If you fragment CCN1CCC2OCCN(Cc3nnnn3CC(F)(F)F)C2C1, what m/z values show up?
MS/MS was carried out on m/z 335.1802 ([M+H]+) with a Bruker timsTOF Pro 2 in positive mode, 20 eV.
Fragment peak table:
m/z = 335.1813 210.1608 183.1497 181.1338 167.1185 153.1389 126.0918 108.0813 96.0815 88.0765 72.0816
norm. int. = 100 2 80 3 3 3 49 18 13 10 3
ann = [C13H22F3N6O+] - [C10H19N2O+] [C10H17N2O+] [C9H15N2O+] [C9H17N2+] [C7H12NO+] [C7H10N+] [C6H10N+] - [C4H10N+]
